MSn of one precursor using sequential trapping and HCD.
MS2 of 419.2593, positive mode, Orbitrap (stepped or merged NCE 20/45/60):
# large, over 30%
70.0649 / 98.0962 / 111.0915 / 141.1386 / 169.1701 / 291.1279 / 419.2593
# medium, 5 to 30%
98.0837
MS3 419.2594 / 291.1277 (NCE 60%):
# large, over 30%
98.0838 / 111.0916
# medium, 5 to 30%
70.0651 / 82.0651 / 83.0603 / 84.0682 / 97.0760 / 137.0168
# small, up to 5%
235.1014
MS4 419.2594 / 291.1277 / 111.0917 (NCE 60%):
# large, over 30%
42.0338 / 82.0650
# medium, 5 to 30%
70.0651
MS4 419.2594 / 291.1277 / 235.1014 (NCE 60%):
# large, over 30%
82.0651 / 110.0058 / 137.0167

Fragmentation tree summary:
C21H35N6OS+, minus C7H16N2 gives C14H19N4OS+, minus C8H8N2OS gives C6H11N2+
C21H35N6OS+, minus C7H16N2 gives C14H19N4OS+, minus C3H4O gives C11H15N4S+
Q: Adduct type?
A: [M+H]+
Q: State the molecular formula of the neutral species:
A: C21H34N6OS
Q: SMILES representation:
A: CC(C)N1CCN(CCCN2CCN(Cc3nc(-c4cccs4)no3)CC2)CC1
